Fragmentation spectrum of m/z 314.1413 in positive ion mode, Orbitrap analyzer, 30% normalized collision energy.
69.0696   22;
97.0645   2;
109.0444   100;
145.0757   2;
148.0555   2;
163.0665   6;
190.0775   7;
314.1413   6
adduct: [M+H]+
candidate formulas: C16H16FN5O (+0.4 ppm), C13H25F2NOS2 (-1.7 ppm), C11H16F5N5 (+4.6 ppm), C15H20FNO5 (+4.7 ppm); 16 CHNOPSFCl formulas within 5 ppm
formula: C16H16FN5O
fragments: 109.0444 C7H6F+; 69.0696 C5H9+
rdbe: 11
smiles: Fc1cccc(Cn2cc(-c3noc(C4CCCC4)n3)nn2)c1
name: 5-CYCLOPENTYL-3-{1-[(3-FLUOROPHENYL)METHYL]-1H-1,2,3-TRIAZOL-4-YL}-1,2,4-OXADIAZOLE
